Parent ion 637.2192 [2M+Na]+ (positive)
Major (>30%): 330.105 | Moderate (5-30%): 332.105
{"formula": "C15H18FN3OS", "precursor_ion": "C30H36F2N6NaO2S2+", "instrument": "Bruker timsTOF Pro 2", "collision_energy": "20/40/60 eV combined", "ccs": "242.1"}
